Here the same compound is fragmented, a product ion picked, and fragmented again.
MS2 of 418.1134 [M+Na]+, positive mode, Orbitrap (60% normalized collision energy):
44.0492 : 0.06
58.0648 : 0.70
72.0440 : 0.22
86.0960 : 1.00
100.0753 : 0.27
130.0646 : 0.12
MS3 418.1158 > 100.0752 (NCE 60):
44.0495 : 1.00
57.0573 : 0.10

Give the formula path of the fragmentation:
C18H22ClN3NaO5+ -(C13H12ClN2NaO4)-> C5H10NO+
1. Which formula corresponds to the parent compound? C18H22ClN3O5
2. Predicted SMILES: COC(=O)CCC(NC(=O)NCCc1c[nH]c2ccc(Cl)cc12)C(=O)OC
